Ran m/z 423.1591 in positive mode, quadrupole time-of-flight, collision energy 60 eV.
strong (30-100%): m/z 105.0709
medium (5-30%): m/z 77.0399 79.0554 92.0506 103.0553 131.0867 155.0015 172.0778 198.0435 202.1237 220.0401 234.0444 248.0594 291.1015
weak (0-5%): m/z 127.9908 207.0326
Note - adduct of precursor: [M+H]+
Give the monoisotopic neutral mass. 422.1510
Chemical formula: C23H23ClN4O2
Compound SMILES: Cc1ccccc1CC(=O)N1CCN(c2cnn(-c3ccccc3)c(=O)c2Cl)CC1
